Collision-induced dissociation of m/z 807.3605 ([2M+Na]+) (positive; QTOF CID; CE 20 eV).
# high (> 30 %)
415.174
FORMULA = C22H24N4O3
RDBE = 13
